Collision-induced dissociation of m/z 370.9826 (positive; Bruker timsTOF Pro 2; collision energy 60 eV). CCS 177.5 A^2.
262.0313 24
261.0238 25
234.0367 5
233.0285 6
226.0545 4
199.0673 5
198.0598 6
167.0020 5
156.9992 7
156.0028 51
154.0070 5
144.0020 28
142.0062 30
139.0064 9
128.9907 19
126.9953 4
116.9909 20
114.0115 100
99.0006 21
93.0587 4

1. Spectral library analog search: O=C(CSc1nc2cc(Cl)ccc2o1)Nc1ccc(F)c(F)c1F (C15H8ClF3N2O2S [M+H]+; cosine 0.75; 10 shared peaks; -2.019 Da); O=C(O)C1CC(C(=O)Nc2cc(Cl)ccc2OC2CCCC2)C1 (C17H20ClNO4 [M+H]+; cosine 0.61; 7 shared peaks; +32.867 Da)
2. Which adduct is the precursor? [M+H]+
3. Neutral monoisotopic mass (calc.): 369.9746
4. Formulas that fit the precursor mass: C15H9Cl2FN2O2S (+2.0 ppm), C12H6N2O10S (+2.7 ppm), C10H8F6O4S2 (-4.0 ppm), C10H8FO12P (+4.3 ppm), C13H2F4N4O3S (-8.2 ppm); 160 CHNOPSFCl formulas within 10 ppm
5. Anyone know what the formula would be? C15H9Cl2FN2O2S
6. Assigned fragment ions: 128.9907 C6H3ClF+
7. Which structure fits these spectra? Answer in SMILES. O=C(CSc1nc2cc(Cl)ccc2o1)Nc1ccc(F)cc1Cl
